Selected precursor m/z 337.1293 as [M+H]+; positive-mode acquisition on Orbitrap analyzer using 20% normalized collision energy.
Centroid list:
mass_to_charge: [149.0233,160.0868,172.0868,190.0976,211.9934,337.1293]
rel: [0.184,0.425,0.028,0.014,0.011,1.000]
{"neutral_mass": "336.1222", "formula": "C18H16N4O3", "fragments": "160.0868 C9H10N3+; 149.0233 C8H5O3+", "smiles": "Cc1cc2ncc3c(n2n1)CCN(C(=O)c1ccc2c(c1)OCO2)C3"}
